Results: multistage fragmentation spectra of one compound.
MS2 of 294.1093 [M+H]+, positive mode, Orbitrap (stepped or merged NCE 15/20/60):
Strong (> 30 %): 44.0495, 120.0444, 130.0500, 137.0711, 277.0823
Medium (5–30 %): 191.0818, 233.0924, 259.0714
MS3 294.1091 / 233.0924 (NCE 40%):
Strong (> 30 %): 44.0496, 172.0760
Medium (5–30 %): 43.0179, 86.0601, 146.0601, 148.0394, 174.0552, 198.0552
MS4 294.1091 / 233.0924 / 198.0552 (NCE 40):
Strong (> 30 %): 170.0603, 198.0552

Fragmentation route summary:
C13H16N3O5+, minus CH3NO2 gives C12H13N2O3+, minus H5NO gives C12H8NO2+
Q: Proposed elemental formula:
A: C13H15N3O5
Q: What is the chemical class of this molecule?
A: Benzene and substituted derivatives
Q: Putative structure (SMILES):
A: CC(NC(=O)CC(=O)O)C(=O)Nc1ccccc1C(N)=O
Q: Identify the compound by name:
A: 3-[[1-(2-carbamoylanilino)-1-oxopropan-2-yl]amino]-3-oxopropanoic acid
